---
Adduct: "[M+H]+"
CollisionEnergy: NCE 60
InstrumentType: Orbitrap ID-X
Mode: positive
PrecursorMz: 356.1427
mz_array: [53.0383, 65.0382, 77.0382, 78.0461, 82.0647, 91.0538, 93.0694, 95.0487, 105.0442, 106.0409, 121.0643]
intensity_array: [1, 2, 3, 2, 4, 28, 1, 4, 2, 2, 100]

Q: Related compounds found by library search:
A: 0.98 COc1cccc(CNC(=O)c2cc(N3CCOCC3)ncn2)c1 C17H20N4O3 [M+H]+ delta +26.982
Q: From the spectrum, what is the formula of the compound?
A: C19H21N3O2S
Q: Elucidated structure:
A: COc1cccc(CN2CCC(c3nnc(-c4ccsc4)o3)CC2)c1
